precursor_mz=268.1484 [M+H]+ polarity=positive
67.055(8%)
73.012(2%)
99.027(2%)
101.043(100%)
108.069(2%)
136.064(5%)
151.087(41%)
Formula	C13H21N3OS
Smiles	CC(C)c1cc(C(=O)NCC2CCCS2)nn1C
Instrument	Bruker timsTOF Pro 2
Collision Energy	40 eV
Ccs	166.2
